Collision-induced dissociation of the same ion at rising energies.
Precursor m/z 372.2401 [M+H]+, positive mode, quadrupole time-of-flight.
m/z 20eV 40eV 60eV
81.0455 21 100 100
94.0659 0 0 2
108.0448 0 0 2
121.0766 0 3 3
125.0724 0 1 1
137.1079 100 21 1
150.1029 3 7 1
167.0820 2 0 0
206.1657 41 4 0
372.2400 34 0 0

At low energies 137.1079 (C8H13N2+) dominates the spectrum; 81.0455 (C4H5N2+) does so at high energies.
FRAGMENTS: 206.1657 C12H20N3+; 137.1079 C8H13N2+; 81.0455 C4H5N2+
FORMULA: C20H29N5O2
SMILES: CC(=O)NCc1cc(OC2CCN(Cc3cnn(C(C)(C)C)c3)C2)ccn1
